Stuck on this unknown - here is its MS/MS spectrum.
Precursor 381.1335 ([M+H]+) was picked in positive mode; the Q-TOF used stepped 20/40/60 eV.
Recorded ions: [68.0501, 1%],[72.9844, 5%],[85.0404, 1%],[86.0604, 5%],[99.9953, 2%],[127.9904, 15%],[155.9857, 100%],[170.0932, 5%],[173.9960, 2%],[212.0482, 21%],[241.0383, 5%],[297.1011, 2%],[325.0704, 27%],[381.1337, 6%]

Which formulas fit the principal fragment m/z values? 325.0704 C13H14ClN4O4+; 212.0482 C10H11ClNO2+; 155.9857 C6H3ClNO2+
What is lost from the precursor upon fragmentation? C4H8 (butene) to 325.0704
Elemental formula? C17H21ClN4O4
What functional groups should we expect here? amide; alcohol; pyridine; pyrrolidine; aryl chloride
Putative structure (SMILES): Cc1nnc(C2CC(O)CN2C(=O)c2cnc(OCC(C)C)c(Cl)c2)o1
